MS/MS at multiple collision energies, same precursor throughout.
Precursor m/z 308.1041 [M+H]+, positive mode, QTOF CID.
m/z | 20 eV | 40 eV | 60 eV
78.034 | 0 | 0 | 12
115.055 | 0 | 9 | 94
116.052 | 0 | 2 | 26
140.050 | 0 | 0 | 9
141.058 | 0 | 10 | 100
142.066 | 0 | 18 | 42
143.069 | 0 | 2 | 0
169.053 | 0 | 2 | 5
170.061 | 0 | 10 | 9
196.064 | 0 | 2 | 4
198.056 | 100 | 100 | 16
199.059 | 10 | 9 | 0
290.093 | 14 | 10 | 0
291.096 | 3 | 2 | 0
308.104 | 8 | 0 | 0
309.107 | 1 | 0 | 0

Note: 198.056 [C12H8NO2+] is the top peak at low CE, replaced by 141.058 [C10H7N+] once the energy is high.
{"fragments": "290.093 C17H12N3O2+, 198.056 C12H8NO2+, 170.061 C11H8NO+, 142.066 C10H8N+, 141.058 C10H7N+, 78.034 C5H4N+", "formula": "C17H13N3O3", "smiles": "O=C(Nc1cnccc1O)c1ccc(Oc2cccnc2)cc1", "name": "N-(4-hydroxypyridin-3-yl)-4-(pyridin-3-yloxy)benzamide"}
